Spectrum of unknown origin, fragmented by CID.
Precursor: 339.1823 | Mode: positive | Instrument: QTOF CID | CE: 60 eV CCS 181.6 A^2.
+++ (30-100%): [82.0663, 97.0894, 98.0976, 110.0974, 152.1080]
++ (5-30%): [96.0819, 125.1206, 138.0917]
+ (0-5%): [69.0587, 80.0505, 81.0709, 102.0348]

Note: [M+H]+ assumed; M = 339.1823 - 1.0073 = 338.1750 Da.
Formula: C19H22N4O2, +2.2 ppm, RDBE 11 (one of 38 candidates at 10 ppm).
Given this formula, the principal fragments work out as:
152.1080 C9H14NO+, loss of C10H9N3O
110.0974 C7H12N+, loss of C12H11N3O2
98.0976 C6H12N+, loss of C13H11N3O2
97.0894 C6H11N+, loss of C13H12N3O2
82.0663 C5H8N+, loss of C14H15N3O2
Substructures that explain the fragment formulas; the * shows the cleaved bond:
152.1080 *CC1CCCCN1C(=O)C(*)C
98.0976 *CC1CCCCN1*
97.0894 *CC1CCCCN1*
82.0663 *C1CCCCN1*
The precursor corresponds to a C19H22N4O2 species with structure c1cc(OC(C)C(=O)N2CCCCC2Cn2cccn2)ccc1C#N.
